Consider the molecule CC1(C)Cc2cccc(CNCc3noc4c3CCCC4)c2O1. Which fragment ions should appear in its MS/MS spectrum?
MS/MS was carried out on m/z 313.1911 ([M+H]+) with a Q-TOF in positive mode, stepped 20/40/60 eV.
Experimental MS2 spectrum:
Peak m/z | 91.0546 | 105.0702 | 119.0496 | 161.0966 | 313.1908
relative abundance | 0.22 | 0.05 | 0.31 | 1.00 | 0.03
ann | C7H7+ | C8H9+ | C8H7O+ | C11H13O+ | C19H25N2O2+
CCS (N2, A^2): 181.1
